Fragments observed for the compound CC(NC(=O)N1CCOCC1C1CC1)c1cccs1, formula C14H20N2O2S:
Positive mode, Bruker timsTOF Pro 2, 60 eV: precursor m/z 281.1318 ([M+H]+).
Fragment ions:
111.027 100 / 77.040 24 / 78.047 8 / 124.077 5 / 85.012 4 / 86.061 3 / 109.011 3 / 96.081 3 / 67.056 2 / 82.066 2
CCS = 162.9
